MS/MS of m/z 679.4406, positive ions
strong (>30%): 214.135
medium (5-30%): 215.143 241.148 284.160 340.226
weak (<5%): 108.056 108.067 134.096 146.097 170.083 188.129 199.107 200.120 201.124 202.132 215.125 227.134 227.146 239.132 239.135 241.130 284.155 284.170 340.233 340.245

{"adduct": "[2M+H]+", "formula": "C18H25N7", "fragments": "340.226 C18H26N7+; 284.160 C14H18N7+; 215.143 C13H17N3+; 214.135 C13H16N3+", "name": "N-[(1-tert-butyl-1H-1,2,3,4-tetrazol-5-yl)methyl]-1-(2,5-dimethylphenyl)-5-methyl-1H-pyrazol-4-amine", "smiles": "Cc1ccc(C)c(-n2ncc(NCc3nnnn3C(C)(C)C)c2C)c1", "instrument": "Bruker timsTOF Pro 2", "collision_energy": "60 eV", "ccs": "260.9"}
